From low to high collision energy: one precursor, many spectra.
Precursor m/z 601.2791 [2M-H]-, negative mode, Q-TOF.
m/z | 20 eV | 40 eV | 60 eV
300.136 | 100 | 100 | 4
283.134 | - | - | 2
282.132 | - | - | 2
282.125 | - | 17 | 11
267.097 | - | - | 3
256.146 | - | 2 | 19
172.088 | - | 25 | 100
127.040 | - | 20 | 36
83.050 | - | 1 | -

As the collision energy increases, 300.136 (C16H18N3O3-) gives way to 172.088 (C10H10N3-) as the dominant ion.
Predicted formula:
C16H19N3O3
Write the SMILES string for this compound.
CC(C)(CC(=O)Nc1cccc(Cn2cccn2)c1)C(=O)O
